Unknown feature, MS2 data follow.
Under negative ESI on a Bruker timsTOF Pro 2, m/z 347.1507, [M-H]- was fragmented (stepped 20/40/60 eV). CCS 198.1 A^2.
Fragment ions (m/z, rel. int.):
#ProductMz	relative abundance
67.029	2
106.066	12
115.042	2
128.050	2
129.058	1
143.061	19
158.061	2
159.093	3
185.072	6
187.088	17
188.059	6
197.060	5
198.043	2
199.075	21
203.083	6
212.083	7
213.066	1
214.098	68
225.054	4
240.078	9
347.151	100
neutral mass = 348.1586
precursor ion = C20H19N4O2-
fragments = 240.078 C13H10N3O2-, 214.098 C12H12N3O-, 212.083 C12H10N3O-, 203.083 C11H11N2O2-, 188.059 C10H8N2O2-, 187.088 C11H11N2O-, 143.061 C9H7N2-, 106.066 C7H8N-
formula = C20H20N4O2
rdbe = 13
groups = amide, benzene ring, pyrazole
smiles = Cc1ccc(NC(=O)CN(C)C(=O)c2cccc(-n3cccn3)c2)cc1
name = 2-{N-methyl-1-[3-(1H-pyrazol-1-yl)phenyl]formamido}-N-(4-methylphenyl)acetamide
